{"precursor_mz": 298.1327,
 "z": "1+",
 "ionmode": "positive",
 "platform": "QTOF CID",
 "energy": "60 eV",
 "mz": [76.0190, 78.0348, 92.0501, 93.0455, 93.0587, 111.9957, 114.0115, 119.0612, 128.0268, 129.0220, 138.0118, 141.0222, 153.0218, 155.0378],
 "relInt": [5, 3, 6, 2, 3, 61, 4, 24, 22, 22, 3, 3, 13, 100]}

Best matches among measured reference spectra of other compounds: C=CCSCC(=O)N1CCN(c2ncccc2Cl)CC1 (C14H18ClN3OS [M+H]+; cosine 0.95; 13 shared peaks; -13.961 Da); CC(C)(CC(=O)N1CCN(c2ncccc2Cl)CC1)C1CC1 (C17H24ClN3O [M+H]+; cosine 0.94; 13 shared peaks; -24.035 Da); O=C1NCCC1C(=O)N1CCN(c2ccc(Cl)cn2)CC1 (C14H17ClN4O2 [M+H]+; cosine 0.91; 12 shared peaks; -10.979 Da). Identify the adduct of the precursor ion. [M+H]+. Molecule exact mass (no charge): 297.1244. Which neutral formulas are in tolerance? C14H20ClN3O2 (+3.4 ppm), C10H18F3N5S (+6.5 ppm), C17H16FN3O (-7.8 ppm), C7H17ClFN9O (+8.6 ppm); 26 CHNOPSFCl formulas within 10 ppm. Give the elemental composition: C14H20ClN3O2. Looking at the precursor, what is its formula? C14H21ClN3O2+. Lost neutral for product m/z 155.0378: C7H13NO2. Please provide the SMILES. CC(C)C(O)C(=O)N1CCN(c2ncccc2Cl)CC1. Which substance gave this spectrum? (2S)-1-[4-(3-chloropyridin-2-yl)piperazin-1-yl]-2-hydroxy-3-methylbutan-1-one.
